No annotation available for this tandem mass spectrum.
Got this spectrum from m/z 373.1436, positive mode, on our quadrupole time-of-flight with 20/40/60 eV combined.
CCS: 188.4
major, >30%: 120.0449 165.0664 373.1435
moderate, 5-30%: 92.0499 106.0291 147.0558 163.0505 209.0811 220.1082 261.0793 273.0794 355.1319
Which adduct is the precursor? [M+H]+
Which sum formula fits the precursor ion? C19H22ClN4O2+
What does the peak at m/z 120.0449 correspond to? C7H6NO+
Which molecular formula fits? C19H21ClN4O2
Hydrogen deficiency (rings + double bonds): 11
Q: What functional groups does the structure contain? amide; aniline nitrogen; benzene ring; pyridine; aryl chloride
Give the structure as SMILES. N1(c2ccccc2Cl)CCCN(C(=O)c2ccc(C(=O)NC)nc2)CC1
